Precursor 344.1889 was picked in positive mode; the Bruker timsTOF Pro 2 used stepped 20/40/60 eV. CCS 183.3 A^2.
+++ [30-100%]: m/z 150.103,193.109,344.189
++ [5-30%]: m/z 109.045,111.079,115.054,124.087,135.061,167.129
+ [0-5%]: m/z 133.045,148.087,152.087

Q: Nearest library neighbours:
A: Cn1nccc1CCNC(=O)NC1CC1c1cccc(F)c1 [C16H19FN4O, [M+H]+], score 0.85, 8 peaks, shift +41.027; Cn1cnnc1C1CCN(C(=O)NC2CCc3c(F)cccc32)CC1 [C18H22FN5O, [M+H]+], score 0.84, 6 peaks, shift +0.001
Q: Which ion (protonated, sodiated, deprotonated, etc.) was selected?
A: [M+H]+
Q: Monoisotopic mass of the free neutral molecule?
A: 343.1808
Q: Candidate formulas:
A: C18H22FN5O (+2.3 ppm), C19H31Cl2N (-5.0 ppm), C20H25NO4 (+9.5 ppm); 36 CHNOPSFCl formulas within 10 ppm
Q: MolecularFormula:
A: C18H22FN5O
Q: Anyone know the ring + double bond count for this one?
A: 10
Q: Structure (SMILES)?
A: CCc1nc2n(n1)CC(NC(=O)NC1CC1c1cccc(F)c1)CC2
Q: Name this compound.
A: 1-{2-ethyl-5H,6H,7H,8H-[1,2,4]triazolo[1,5-a]pyridin-6-yl}-3-[(1R,2S)-2-(3-fluorophenyl)cyclopropyl]urea
